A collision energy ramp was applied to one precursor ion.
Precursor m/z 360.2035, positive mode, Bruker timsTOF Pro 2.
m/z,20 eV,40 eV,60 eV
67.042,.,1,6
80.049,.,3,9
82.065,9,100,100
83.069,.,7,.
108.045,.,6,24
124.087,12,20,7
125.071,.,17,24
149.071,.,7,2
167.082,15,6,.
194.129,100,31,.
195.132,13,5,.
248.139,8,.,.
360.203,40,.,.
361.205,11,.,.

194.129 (C10H16N3O+) dominates at low energy and 82.065 (C5H8N+) at high energy.
Q: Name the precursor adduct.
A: [M+H]+
Q: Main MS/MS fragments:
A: 194.129 C10H16N3O+; 167.082 C8H11N2O2+; 125.071 C6H9N2O+; 124.087 C6H10N3+; 108.045 C6H6NO+; 82.065 C5H8N+
Q: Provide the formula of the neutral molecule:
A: C18H25N5O3
Q: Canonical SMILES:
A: CCCc1nc(CN2CCC(Oc3ccnc(CNC(C)=O)c3)C2)no1
